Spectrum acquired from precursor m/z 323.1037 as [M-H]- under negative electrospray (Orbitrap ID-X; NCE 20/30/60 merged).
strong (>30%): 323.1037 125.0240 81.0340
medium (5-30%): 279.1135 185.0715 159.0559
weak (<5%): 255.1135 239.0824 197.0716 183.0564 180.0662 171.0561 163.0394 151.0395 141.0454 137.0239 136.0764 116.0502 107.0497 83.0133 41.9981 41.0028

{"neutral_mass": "324.1110", "precursor_ion": "C18H15N2O4-", "fragments": "279.1135 C17H15N2O2-; 197.0716 C12H9N2O-; 185.0715 C11H9N2O-; 180.0662 C9H10NO3-; 159.0559 C9H7N2O-; 125.0240 C6H5O3-; 107.0497 C7H7O-; 81.0340 C5H5O-", "formula": "C18H16N2O4", "groups": "amide, benzene ring, indole", "smiles": "Cc1cc(OC2CN(C(=O)c3ccc4[nH]ccc4c3)C2)cc(=O)o1"}
